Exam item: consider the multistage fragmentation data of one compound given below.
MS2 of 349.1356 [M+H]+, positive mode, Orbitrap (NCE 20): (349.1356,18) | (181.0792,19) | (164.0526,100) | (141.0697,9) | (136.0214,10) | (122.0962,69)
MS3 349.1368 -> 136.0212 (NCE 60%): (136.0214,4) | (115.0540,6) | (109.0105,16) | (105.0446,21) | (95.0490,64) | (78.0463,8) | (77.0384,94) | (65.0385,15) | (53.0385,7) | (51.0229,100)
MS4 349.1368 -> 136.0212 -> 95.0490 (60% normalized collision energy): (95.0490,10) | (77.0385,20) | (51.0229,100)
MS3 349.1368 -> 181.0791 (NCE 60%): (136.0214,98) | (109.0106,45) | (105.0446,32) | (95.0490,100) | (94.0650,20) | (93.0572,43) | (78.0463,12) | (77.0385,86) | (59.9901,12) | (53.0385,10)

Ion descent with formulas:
C21H21N2OS+ -(C14H15NO)-> C7H6NS+
C21H21N2OS+ -(C12H8O)-> C9H13N2S+
1. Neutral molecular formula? C21H20N2OS
2. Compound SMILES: CCN(C(=S)NC(=O)Cc1cccc2ccccc12)c1ccccc1
